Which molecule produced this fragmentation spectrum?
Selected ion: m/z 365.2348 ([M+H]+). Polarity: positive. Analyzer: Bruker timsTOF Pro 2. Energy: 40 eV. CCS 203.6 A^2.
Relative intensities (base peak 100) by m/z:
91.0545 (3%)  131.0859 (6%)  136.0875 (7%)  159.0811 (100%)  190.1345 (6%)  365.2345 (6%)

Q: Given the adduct [M+H]+, what is the neutral mass? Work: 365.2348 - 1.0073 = 364.2275 Da.
Taking C22H28N4O from the 29 candidates at 10 ppm (+3.3 ppm error, RDBE 11).
Key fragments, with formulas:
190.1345 C11H16N3+, loss of C11H13NO
159.0811 C11H11O+, loss of C11H18N4
136.0875 C7H10N3+, loss of C15H19NO
131.0859 C10H11+, loss of C12H18N4O
Fragments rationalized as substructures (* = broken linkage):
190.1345 *C1CCN(c2cc(CC)ncn2)CC1
159.0811 *C(=O)c1ccc2c(c1)CCCC2
131.0859 *c1ccc2c(c1)CCCC2
So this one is N-[1-(6-ethylpyrimidin-4-yl)piperidin-4-yl]-5,6,7,8-tetrahydronaphthalene-2-carboxamide, C22H28N4O, with SMILES N1(c2cc(CC)ncn2)CCC(NC(=O)c2ccc3c(c2)CCCC3)CC1.
